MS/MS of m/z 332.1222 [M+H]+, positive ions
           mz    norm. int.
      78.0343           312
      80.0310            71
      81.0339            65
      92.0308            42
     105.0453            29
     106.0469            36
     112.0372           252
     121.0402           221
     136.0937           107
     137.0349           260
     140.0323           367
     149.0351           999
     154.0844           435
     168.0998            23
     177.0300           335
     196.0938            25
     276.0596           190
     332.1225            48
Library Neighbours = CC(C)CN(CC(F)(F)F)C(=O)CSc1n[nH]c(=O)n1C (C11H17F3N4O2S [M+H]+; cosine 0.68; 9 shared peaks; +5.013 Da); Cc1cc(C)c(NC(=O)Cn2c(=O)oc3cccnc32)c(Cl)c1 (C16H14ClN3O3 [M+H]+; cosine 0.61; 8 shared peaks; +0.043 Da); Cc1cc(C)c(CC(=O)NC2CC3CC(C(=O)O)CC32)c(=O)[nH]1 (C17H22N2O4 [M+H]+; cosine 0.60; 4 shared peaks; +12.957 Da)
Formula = C14H16F3N3O3
Fragments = 154.0844 C6H11F3N+, 149.0351 C7H5N2O2+, 140.0323 C4H5F3NO+
Rdbe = 7
Smiles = CC(C)CN(CC(F)(F)F)C(=O)Cn1c(=O)oc2cccnc21
Instrument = Bruker timsTOF Pro 2
Collision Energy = 40 eV
Ccs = 169.8
